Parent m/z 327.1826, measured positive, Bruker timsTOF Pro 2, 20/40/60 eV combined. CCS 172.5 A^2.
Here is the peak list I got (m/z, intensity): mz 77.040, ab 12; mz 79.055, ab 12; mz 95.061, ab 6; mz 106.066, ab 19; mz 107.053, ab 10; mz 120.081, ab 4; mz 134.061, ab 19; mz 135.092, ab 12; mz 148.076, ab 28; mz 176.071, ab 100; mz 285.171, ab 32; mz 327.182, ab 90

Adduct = [M+H]+
Formula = C18H22N4O2
Smiles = CC(=O)Nc1cc(C(=O)N2CCC(c3cnn(C)c3)C2)ccc1C
Name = N-{2-methyl-5-[3-(1-methyl-1H-pyrazol-4-yl)pyrrolidine-1-carbonyl]phenyl}acetamide
